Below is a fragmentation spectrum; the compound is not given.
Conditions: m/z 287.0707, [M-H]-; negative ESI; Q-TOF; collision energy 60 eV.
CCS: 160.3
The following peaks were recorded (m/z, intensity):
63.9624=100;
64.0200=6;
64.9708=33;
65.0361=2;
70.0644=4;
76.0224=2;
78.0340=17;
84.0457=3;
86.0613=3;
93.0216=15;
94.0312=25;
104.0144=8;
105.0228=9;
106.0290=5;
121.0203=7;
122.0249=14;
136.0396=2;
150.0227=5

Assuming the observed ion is [M-H]-, M is 287.0707 + 1.0073 = 288.0780 Da.
With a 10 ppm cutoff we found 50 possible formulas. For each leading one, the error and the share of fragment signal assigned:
C11H16N2O5S -0.1 ppm, 100%
C9H18F2N2O2S2 +0.7 ppm, 72%
C8H17FN2O6S -4.0 ppm, 74%
Looks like C11H16N2O5S is the answer: fragments fit, -0.1 ppm, RDBE 5.
Fragment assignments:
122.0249 C6H4NO2-, loss of C5H11NO3S
105.0228 C6H3NO-, loss of C5H12NO4S
94.0312 C5H4NO-, loss of C6H11NO4S
93.0216 C5H3NO-, loss of C6H12NO4S
78.0340 C5H4N-, loss of C6H11NO5S
64.9708 HO2S-, loss of C11H14N2O3
63.9624 O2S-, loss of C11H15N2O3
For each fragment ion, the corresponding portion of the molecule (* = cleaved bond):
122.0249 *Nc1cccc(O*)c1O
105.0228 *Nc1cccc(*)c1O
Match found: C11H16N2O5S / COc1cccc(NS(=O)(=O)N2CCOCC2)c1O
